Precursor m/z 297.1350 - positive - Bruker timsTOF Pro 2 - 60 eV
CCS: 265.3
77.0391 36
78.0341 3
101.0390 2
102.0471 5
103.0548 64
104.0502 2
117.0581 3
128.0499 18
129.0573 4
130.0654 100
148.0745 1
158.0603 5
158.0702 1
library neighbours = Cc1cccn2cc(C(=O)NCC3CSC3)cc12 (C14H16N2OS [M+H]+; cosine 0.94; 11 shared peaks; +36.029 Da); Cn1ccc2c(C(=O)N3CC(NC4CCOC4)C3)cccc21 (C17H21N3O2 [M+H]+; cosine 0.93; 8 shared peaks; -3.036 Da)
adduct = [M+H]+
formula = C16H16N4O2
fragments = 158.0603 C10H8NO+, 130.0654 C9H8N+, 129.0573 C9H7N+, 128.0499 C9H6N+, 117.0581 C8H7N+, 77.0391 C6H5+
smiles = Cn1ccc2c(C(=O)NC(c3ncon3)C3CC3)cccc21
